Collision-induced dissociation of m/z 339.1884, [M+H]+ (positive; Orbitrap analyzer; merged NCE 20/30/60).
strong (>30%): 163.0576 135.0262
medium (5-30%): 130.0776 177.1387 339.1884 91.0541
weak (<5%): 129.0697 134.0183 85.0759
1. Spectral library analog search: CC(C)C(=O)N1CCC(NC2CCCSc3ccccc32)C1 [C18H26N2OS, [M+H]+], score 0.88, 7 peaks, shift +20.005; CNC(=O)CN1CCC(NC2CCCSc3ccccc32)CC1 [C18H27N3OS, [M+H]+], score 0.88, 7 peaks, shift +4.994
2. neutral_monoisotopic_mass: 338.1817
3. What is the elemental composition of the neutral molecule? C21H26N2S
4. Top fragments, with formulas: 177.1387 C11H17N2+; 163.0576 C10H11S+; 135.0262 C8H7S+; 130.0776 C10H10+; 91.0541 C7H7+
5. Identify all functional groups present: tertiary amine, thioether, benzene ring, piperazine
6. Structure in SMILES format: c1ccc(CN2CCN(C3CCCSc4ccccc43)CC2)cc1
